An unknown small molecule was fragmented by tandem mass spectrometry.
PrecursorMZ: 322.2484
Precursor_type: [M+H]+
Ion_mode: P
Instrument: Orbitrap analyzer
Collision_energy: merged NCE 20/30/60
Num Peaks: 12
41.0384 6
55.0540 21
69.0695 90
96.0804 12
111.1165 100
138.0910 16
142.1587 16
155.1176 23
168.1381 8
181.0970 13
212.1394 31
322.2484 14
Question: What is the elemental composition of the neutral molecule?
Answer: C18H31N3O2
Question: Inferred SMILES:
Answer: c1(C(C)CNC(=O)N(C)C2CCC(C)(C)CC2)c(C)noc1C
